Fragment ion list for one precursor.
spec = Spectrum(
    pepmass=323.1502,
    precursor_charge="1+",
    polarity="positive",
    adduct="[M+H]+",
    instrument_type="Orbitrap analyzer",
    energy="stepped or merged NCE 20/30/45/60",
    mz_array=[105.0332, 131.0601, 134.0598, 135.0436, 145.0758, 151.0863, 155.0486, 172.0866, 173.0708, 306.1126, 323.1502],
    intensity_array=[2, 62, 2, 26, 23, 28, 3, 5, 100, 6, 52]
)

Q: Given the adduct [M+H]+, what is the neutral mass? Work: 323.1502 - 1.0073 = 322.1429 Da.
Accurate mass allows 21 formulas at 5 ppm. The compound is C18H18N4O2 (-0.2 ppm, 12 rings plus double bonds).
Breaking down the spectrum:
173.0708 C10H9N2O+, loss of C8H10N2O
172.0866 C10H10N3+, loss of C8H9NO2
151.0863 C8H11N2O+, loss of C10H8N2O
145.0758 C9H9N2+, loss of C9H10N2O2
131.0601 C8H7N2+, loss of C10H12N2O2
The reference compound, COc1ccc(C=NNC(=O)CCc2nc3ccccc3[nH]2)cc1, has the formula C18H18N4O2.
